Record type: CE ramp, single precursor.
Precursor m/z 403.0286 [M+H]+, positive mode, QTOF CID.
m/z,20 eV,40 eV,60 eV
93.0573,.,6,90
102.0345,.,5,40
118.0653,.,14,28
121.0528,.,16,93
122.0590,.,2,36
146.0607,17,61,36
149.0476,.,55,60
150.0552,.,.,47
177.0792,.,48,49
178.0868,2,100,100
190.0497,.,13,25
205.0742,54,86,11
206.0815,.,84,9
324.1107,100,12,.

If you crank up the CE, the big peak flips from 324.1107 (C18H16N2O4+) to 178.0868 (C10H12NO2+).
{"fragments": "324.1107 C18H16N2O4+; 206.0815 C11H12NO3+; 190.0497 C10H8NO3+; 178.0868 C10H12NO2+; 177.0792 C10H11NO2+; 150.0552 C8H8NO2+; 149.0476 C8H7NO2+; 146.0607 C9H8NO+", "formula": "C18H15BrN2O4", "smiles": "CC(Oc1ccc(C#N)cc1)C(=O)Nc1cc2c(cc1Br)OCCO2"}
